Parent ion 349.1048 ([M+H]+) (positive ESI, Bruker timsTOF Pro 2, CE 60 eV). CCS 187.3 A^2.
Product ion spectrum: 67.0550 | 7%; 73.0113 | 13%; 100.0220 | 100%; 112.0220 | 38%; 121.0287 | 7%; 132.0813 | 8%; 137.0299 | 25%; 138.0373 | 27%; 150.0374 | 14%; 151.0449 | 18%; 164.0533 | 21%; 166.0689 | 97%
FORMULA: C17H20N2O2S2
SMILES: Cc1csc(C2(NC(=O)c3ccc(S(C)=O)cc3)CCCC2)n1
